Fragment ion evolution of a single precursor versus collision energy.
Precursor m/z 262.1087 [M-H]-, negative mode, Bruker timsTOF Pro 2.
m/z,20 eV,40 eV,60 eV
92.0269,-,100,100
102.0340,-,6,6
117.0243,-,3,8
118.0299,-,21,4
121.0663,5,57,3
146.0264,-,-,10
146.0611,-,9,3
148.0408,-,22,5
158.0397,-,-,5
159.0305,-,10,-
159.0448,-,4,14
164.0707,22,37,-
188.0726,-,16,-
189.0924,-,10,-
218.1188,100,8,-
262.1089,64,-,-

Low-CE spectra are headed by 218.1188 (C13H16NO2-); high-CE spectra are headed by 92.0269 (C6H4O-).
What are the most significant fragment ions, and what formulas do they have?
218.1188 C13H16NO2-, 189.0924 C12H13O2-, 188.0726 C11H10NO2-, 164.0707 C9H10NO2-, 159.0448 C10H7O2-, 148.0408 C8H6NO2-, 146.0264 C8H4NO2-, 121.0663 C8H9O-
Formula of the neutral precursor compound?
C14H17NO4
Enter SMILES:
CCOc1cccc(C(=O)N2CCC(C(=O)O)C2)c1
Compound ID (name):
1-(3-ethoxybenzoyl)pyrrolidine-3-carboxylic acid
